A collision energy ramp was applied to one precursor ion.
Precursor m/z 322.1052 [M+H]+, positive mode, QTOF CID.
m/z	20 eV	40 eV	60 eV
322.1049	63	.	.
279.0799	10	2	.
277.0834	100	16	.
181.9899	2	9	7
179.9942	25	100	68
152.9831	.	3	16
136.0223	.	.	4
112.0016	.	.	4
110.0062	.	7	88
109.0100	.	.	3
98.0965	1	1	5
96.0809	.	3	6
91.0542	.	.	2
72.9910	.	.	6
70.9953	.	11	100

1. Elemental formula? C15H19N3OS2
2. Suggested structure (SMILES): CC1(C(N)=O)CCCCN1Cc1csc(-c2ccsc2)n1
